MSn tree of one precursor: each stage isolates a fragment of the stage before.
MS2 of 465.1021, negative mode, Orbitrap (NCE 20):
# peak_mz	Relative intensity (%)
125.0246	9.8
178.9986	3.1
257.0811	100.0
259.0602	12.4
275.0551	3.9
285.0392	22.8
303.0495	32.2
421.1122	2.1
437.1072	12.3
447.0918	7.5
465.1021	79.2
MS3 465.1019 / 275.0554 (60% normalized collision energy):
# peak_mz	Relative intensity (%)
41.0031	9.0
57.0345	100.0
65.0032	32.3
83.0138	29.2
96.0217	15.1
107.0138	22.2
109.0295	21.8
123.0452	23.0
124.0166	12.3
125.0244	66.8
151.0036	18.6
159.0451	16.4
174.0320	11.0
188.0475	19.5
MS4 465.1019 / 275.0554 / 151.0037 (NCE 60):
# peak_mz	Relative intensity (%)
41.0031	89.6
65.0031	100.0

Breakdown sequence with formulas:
C21H21O12-, minus C7H10O6 gives C14H11O6-, minus C7H8O2 gives C7H3O4-
State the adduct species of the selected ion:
[M-H]-
Give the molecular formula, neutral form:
C21H22O12
What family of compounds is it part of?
Phenylpropanoids and polyketides > Flavonoids > Flavonoid glycosides
Pathway/superclass/class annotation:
Shikimates and Phenylpropanoids > Flavonoids > Dihydroflavonols
Write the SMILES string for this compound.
O=C1c2c(O)cc(O)cc2OC(c2ccc(O)c(OC3OC(CO)C(O)C(O)C3O)c2)C1O
